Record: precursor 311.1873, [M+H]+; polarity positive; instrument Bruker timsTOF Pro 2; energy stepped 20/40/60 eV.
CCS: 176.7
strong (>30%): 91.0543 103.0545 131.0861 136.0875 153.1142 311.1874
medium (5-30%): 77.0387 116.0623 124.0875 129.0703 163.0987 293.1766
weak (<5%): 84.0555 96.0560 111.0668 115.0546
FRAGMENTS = 136.0875 C7H10N3+, 131.0861 C10H11+, 91.0543 C7H7+
FORMULA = C18H22N4O
GROUPS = amide; benzene ring
SMILES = O=C(NCCc1nncn1C1CC1)C1(c2ccccc2)CCC1
